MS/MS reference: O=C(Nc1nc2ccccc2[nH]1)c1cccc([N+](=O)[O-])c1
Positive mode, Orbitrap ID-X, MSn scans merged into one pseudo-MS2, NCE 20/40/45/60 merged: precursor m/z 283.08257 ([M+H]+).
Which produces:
50.01520	24
75.02299	7	C6H3+
76.03079	100	C6H4+
80.04950	4	C5H6N+
104.02569	60	C7H4O+
107.06043	4	C6H7N2+
135.05542	12
136.01566	7
150.01879	66	C7H4NO3+
219.07990	3	C14H9N3+
237.09036	5	C14H11N3O+
283.08325	42	C14H11N4O3+
